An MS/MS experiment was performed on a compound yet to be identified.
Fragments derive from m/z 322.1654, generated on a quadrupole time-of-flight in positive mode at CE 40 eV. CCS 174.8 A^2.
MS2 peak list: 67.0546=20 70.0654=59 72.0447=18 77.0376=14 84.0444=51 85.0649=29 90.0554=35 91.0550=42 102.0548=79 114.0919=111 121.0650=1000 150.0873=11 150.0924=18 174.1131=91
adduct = [M+H]+
neutral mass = 321.1576
diagnostic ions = 121.0650 = methoxybenzyl, 91.0550 = benzyl/tropylium
formula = C17H23NO5
rdbe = 7
groups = carboxylic acid, amide, methoxy, benzene ring
smiles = COc1ccc(CC(=O)N(CCC(=O)O)C2CCOCC2)cc1
